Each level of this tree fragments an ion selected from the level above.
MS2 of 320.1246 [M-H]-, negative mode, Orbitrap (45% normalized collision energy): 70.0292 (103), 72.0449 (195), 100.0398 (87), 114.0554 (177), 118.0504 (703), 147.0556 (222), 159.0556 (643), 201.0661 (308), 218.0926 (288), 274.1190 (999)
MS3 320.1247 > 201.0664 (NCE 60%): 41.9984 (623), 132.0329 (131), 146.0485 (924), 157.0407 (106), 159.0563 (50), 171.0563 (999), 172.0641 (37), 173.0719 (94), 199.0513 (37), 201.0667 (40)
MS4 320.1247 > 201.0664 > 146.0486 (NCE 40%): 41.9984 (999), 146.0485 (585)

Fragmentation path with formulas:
C15H18N3O5- -(C4H9NO3)-> C11H9N2O2- -(C3H3O)-> C8H6N2O-
Formula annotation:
C15H19N3O5
2D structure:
c1(=O)[nH]c2ccc(CCCC(=O)NCC(C)(O)C(=O)O)cc2[nH]1
